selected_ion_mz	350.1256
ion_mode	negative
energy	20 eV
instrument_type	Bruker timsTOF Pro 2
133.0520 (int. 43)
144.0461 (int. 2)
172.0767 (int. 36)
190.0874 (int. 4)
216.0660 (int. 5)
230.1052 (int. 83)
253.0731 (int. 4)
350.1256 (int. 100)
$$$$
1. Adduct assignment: [M-H]-
2. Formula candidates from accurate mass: C18H17N5O3 (-0.7 ppm), C9H23ClFN5O6 (+2.2 ppm), C14H23ClFN3O4 (-9.2 ppm); 64 CHNOPSFCl formulas within 10 ppm
3. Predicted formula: C18H17N5O3
4. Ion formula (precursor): C18H16N5O3-
5. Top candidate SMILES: O=C(Nc1ccc2nncn2c1)C1CCCN1C(=O)c1ccccc1O
6. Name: 1-(2-hydroxybenzoyl)-N-{[1,2,4]triazolo[4,3-a]pyridin-6-yl}pyrrolidine-2-carboxamide
